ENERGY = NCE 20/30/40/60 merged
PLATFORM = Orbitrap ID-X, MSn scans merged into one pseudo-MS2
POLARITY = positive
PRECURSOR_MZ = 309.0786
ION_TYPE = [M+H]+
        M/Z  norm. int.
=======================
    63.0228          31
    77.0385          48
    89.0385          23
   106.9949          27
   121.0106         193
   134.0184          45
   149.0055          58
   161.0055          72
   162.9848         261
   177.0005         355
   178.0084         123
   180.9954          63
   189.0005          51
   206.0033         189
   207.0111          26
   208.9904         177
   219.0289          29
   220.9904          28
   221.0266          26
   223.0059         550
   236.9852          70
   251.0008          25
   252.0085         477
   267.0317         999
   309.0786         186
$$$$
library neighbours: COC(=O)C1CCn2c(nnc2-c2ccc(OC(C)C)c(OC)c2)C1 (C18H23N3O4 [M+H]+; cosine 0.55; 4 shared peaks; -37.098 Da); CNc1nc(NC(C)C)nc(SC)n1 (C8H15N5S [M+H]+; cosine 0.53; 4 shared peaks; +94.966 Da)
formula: C15H16O5S
fragments: 267.0317 C12H11O5S+, 252.0085 C11H8O5S+, 223.0059 C10H7O4S+
class: Organoheterocyclic compounds > Isothiochromenes
smiles: COc1ccc2cc(C(=O)OC(C)C)sc(=O)c2c1OC
